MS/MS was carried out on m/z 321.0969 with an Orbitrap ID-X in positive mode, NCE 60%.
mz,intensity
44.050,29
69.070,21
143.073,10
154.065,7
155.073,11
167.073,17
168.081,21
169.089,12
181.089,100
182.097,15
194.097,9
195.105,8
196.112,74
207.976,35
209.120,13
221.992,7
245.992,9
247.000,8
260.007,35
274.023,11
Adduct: [M+H]+
Fragments: 260.007 C13H11BrN+; 196.112 C14H14N+; 181.089 C13H11N+
Formula: C16H21BrN2
Smiles: C=CC(C)(C)c1[nH]c2cc(Br)ccc2c1CCNC
Name: desformylflustrabromine
Main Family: Flustridae
